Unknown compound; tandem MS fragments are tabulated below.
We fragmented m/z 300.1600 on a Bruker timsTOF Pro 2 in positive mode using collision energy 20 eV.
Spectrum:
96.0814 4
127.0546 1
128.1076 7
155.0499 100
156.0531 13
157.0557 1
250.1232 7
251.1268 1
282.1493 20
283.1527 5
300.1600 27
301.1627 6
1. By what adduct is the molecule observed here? [M+H]+
2. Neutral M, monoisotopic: 299.1521
3. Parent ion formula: C18H22NO3+
4. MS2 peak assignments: 282.1493 C18H20NO2+; 250.1232 C17H16NO+; 155.0499 C11H7O+; 128.1076 C7H14NO+; 96.0814 C6H10N+
5. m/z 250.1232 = C17H16NO+
6. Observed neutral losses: H2O (water) to 282.1493
7. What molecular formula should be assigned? C18H21NO3
8. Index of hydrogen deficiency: 9
9. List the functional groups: amide; alcohol; methoxy; benzene ring; piperidine
10. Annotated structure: COCC1(O)CCN(C(=O)c2ccc3ccccc3c2)CC1
